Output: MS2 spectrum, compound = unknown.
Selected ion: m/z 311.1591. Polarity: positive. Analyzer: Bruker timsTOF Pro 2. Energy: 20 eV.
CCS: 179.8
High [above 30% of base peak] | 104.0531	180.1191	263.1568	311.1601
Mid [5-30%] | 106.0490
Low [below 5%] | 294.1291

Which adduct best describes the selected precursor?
[M+H]+
Calculated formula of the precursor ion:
C16H24FN2OS+
What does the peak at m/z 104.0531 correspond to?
C4H10NS+
The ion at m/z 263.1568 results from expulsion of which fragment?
CHFO
Best-fit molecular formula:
C16H23FN2OS
Degree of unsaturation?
6
Substructure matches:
amide, primary amine, thioether, benzene ring, pyrrolidine, aryl fluoride
What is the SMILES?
CSCCC(N)C(=O)N1CC(c2ccc(F)cc2)CC1C
